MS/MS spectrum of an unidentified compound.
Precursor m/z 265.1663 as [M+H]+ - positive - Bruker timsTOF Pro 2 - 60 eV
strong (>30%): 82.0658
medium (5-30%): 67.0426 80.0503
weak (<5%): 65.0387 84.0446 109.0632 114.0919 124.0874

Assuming [M+H]+, subtracting the adduct gives 265.1663 - 1.0073 = 264.1590 Da for the neutral.
The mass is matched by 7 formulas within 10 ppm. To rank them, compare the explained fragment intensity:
C13H20N4O2 +1.5 ppm, 100%
C10H21FN4O3 -2.8 ppm, 97%
C11H25N2O3P -4.8 ppm, 93%
C13H20N4O2 explains the most fragment signal, so it is taken as the formula (+1.5 ppm, 6 rings plus double bonds).
Top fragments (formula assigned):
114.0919 C6H12NO+, loss of C7H9N3O
82.0658 C5H8N+, loss of C8H13N3O2
80.0503 C5H6N+, loss of C8H15N3O2
67.0426 C4H5N+, loss of C9H16N3O2
Give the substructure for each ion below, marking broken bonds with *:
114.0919 *C1CC(OC)CN1C
82.0658 *C1CC(*)N(C)C1
80.0503 *C1CC(*)N(C)C1
Confirmed: CCc1ncc(NC(=O)C2CC(OC)CN2C)cn1 (C13H20N4O2).
